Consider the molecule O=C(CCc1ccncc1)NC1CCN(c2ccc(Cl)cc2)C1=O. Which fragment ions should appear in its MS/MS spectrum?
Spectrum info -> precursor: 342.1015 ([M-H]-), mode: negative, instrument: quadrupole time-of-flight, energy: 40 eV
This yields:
(78.035,0.05) <C5H4N->, (92.051,1.00) <C6H6N->, (96.047,0.05) <C5H6NO->, (98.025,0.22) <C4H4NO2->, (98.035,0.03)
(104.050,0.12) <C7H6N->, (110.025,0.37) <C5H4NO2->, (116.048,0.03), (126.012,0.35) <C6H5ClN->, (132.046,0.17) <C8H6NO->
(132.081,0.49) <C9H10N->, (171.054,0.05), (175.089,0.63)
